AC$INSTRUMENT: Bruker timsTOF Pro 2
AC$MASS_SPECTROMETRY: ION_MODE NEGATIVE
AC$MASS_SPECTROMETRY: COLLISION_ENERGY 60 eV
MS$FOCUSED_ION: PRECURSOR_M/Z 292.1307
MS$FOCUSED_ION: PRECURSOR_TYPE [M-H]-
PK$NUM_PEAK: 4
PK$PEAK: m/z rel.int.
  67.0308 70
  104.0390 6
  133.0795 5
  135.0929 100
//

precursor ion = C14H18N3O4-
formula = C14H19N3O4
groups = carboxylic acid, amide, morpholine, pyrazole
smiles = O=C(O)C1COCCN1C(=O)c1ccn(C2CCCC2)n1
